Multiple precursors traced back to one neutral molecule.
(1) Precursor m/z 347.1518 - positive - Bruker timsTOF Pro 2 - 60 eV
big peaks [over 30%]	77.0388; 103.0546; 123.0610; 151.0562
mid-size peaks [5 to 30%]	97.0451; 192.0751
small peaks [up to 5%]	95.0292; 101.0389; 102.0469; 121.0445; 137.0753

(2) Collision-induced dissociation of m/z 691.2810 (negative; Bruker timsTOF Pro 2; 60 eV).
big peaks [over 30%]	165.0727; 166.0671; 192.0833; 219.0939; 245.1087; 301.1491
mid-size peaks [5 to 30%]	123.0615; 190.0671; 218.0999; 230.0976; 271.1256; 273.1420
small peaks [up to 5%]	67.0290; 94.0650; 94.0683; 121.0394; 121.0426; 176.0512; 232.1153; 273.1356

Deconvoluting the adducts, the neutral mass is 346.1445 from 347.1518 as [M+H]+, 346.1441 from 691.2810 as [2M-H]-.
1. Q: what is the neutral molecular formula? C17H19FN4O3
2. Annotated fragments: from the [2M-H]- precursor, 192.0833 C11H11FNO-, 190.0671 C11H9FNO-, 166.0671 C9H9FNO-, 165.0727 C10H10FO-, 123.0615 C8H8F-
3. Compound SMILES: Cc1cc(C(=O)N2CCC(n3cc(C(=O)O)nn3)CC2)cc(C)c1F
